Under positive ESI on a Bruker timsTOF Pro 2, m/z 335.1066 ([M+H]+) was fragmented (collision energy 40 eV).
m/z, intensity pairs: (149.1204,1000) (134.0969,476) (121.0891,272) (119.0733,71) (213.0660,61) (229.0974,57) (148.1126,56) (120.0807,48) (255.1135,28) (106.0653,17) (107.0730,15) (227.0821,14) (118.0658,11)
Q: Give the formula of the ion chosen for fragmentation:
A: C16H19N2O4S+
Q: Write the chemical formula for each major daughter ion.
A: 149.1204 C10H15N+; 148.1126 C10H14N+; 134.0969 C9H12N+
Q: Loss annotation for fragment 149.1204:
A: C6H4NO4S
Q: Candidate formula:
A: C16H18N2O4S
Q: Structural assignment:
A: CC(C)c1cccc(N(C)S(=O)(=O)c2cc(C(=O)O)ccn2)c1
